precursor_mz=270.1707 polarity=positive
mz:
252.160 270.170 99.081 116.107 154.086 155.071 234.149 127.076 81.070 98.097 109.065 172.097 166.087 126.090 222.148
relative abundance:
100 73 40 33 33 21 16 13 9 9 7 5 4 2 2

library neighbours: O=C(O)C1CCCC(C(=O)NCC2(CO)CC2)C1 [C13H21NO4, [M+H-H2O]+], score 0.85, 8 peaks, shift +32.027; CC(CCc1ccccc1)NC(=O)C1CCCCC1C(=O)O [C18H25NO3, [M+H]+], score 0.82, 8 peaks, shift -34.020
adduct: [M+H]+
candidate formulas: C11H24FNO5 (-1.6 ppm), C14H23NO4 (+2.7 ppm), C12H25F2NOS (+3.5 ppm), C12H20FN5O (-6.6 ppm), C15H24FNS (+7.7 ppm); 11 CHNOPSFCl formulas within 10 ppm
formula: C14H23NO4
neutral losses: H2O (water) to 252.160
smiles: CC1(CNC(=O)C2CCCC(C(=O)O)C2)CCCO1
instrument: Bruker timsTOF Pro 2
collision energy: 20 eV
ccs: 159.7
